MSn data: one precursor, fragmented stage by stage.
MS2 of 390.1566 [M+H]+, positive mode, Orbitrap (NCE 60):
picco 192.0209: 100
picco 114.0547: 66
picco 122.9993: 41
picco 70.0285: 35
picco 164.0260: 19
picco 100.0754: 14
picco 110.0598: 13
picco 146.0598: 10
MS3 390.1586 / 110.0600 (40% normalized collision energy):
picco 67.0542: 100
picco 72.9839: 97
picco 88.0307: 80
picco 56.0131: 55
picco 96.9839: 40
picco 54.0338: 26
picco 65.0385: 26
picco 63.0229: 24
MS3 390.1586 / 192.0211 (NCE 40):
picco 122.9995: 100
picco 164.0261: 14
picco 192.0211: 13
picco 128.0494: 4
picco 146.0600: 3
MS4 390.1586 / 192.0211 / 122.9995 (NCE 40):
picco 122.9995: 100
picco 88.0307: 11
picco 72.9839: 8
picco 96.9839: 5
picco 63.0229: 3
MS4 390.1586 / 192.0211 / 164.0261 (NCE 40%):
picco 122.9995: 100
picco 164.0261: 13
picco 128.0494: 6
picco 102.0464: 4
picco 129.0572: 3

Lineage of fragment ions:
C20H25ClN3O3+, minus C14H17ClN2O2 gives C6H8NO+
C20H25ClN3O3+, minus C10H18N2O2 gives C10H7ClNO+, minus CO gives C9H7ClN+
{"formula": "C20H24ClN3O3", "smiles": "c1(C(=O)N2CCCC(C(=O)N3CCOCC3)C2)c(Cl)c2ccccc2n1C"}
